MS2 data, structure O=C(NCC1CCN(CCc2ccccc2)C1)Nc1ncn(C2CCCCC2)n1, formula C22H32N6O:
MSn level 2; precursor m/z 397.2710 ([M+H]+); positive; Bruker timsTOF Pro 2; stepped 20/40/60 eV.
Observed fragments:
85.0513, 10 [C2H5N4+]; 105.0707, 33 [C8H9+]; 111.0310, 86 [C3H3N4O+]; 139.0875, 3 [C7H11N2O+]
167.1299, 6 [C8H15N4+]; 186.1286, 6 [C13H16N+]; 188.1439, 12 [C13H18N+]; 193.1091, 19 [C9H13N4O+]
205.1706, 35 [C13H21N2+]; 231.1497, 22 [C14H19N2O+]; 397.2722, 100 [C22H33N6O+]
CCS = 206.3
